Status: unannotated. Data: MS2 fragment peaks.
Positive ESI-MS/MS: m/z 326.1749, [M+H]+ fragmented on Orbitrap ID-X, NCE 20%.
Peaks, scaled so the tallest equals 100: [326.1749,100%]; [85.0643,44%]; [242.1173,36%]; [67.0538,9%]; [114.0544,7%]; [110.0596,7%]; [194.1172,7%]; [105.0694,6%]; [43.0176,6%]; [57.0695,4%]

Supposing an [M+H]+ ion, M works out to 326.1749 - 1.0073 = 325.1676 Da.
Accurate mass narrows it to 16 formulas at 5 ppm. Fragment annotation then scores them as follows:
C20H23NO3 -0.5 ppm, 100%
C10H21F2N7O3 +0.7 ppm, 95%
C14H24N5O2P +2.7 ppm, 100%
C13H20FN7O2 +4.2 ppm, 100%
Tie-break: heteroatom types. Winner C20H23NO3 (-0.5 ppm, RDBE 10); runner-up C14H24N5O2P needs more element kinds.
Can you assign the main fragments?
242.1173 C15H16NO2+, loss of C5H8O
194.1172 C11H16NO2+, loss of C9H8O
110.0596 C6H8NO+, loss of C14H16O2
105.0694 C8H9+, loss of C12H15NO3
85.0643 C5H9O+, loss of C15H15NO2
67.0538 C5H7+, loss of C15H17NO3
43.0176 C2H3O+, loss of C18H21NO2
Answer: C20H23NO3, O=C(CCc1ccccc1)Nc1ccc(OCC2CCCO2)cc1
No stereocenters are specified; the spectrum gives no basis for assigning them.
